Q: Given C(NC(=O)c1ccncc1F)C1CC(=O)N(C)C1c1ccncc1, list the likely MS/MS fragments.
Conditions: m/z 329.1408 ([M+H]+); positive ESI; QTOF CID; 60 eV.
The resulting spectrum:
{"MZ": [80.0495,124.0199,96.0248,110.0603,130.0655,117.0577,118.0659,105.0455,82.0651,120.0811,133.0768,93.0578,121.0772,76.0185,147.0917,103.0546],
 "y": [100,31,26,20,20,12,11,11,11,8,6,6,5,5,5,5],
 "annotation": ["C5H6N+","C6H3FNO+","C5H3FN+","C6H8NO+","C9H8N+","","","","C5H8N+","C8H10N+","","","","C5H2N+","C9H11N2+","C8H7+"]}
